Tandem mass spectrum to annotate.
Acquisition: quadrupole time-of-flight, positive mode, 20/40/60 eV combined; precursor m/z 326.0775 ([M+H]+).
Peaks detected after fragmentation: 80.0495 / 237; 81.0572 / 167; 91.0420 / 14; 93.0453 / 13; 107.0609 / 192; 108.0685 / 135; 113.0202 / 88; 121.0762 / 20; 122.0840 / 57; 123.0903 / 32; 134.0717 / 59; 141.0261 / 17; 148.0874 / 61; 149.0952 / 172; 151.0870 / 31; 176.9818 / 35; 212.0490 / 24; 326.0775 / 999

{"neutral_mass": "325.0697", "precursor_ion": "C14H14F2N3O2S+", "fragments": "113.0202 C6H3F2+, 108.0685 C6H8N2+, 107.0609 C6H7N2+", "formula": "C14H13F2N3O2S", "rdbe": "9", "groups": "aniline nitrogen, sulfonamide, benzene ring, pyrimidine, aryl fluoride", "smiles": "Cc1nc(NS(=O)(=O)c2cc(F)ccc2F)cc(C2CC2)n1", "name": "N-(6-cyclopropyl-2-methylpyrimidin-4-yl)-2,5-difluorobenzene-1-sulfonamide"}
